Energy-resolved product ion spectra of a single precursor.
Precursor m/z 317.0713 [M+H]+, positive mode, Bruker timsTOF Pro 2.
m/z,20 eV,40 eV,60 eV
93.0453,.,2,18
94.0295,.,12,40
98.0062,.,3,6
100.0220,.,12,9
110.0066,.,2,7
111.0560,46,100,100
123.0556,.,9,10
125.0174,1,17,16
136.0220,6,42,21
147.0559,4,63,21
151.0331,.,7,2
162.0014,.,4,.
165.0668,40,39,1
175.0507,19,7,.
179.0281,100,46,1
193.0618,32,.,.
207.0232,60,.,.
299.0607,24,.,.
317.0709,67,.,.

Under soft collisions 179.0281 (C8H7N2OS+) leads; under hard collisions 111.0560 (C5H7N2O+) leads.
Peak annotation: 299.0607 C14H11N4O2S+; 207.0232 C9H7N2O2S+; 179.0281 C8H7N2OS+; 165.0668 C8H9N2O2+; 147.0559 C8H7N2O+; 125.0174 C5H5N2S+; 111.0560 C5H7N2O+; 94.0295 C5H4NO+. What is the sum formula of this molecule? C14H12N4O3S. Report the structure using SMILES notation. O=C(CCc1nc(-c2ccsc2)no1)Nc1ncccc1O.
